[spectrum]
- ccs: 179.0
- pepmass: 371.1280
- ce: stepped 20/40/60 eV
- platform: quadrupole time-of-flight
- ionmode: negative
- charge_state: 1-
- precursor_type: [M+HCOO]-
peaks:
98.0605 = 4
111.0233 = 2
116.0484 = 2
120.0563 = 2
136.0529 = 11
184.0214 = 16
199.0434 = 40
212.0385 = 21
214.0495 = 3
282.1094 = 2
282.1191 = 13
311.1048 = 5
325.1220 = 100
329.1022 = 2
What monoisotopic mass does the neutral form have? 326.1300
Any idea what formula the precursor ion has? C16H23N2O6S-
Assigned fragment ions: 325.1220 C15H21N2O4S-; 311.1048 C14H19N2O4S-; 212.0385 C9H10NO3S-; 199.0434 C9H11O3S-; 98.0605 C5H8NO-
Deduce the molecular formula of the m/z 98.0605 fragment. C5H8NO-
Which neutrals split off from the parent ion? CH2O2 (formic acid from the adduct) to 325.1220
Q: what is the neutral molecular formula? C15H22N2O4S
What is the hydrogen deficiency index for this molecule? 6
Present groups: amide, methoxy, sulfonamide, benzene ring, pyrrolidine
Which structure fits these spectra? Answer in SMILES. COc1c(C)cc(S(=O)(=O)N2CC(C)C(C(N)=O)C2)cc1C
Common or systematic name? (3S,4S)-1-(4-methoxy-3,5-dimethylbenzenesulfonyl)-4-methylpyrrolidine-3-carboxamide
